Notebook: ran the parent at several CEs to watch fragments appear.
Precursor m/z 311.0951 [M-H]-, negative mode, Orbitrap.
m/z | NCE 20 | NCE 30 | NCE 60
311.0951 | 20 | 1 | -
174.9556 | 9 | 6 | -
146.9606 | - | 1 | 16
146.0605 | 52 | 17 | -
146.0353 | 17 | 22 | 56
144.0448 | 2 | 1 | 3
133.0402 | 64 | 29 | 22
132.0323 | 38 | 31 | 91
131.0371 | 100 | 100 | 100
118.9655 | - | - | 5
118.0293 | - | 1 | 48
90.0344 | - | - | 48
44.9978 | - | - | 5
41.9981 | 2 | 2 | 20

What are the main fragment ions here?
146.0605 C9H8NO-; 146.0353 C7H4N3O-; 118.0293 C7H4NO-; 90.0344 C6H4N-; 41.9981 CNO-
Formula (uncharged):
C16H13FN4O2
Structure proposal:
c1ccc2c(=O)n(C(C)C(=O)Nc3ccc(F)cc3)nnc2c1
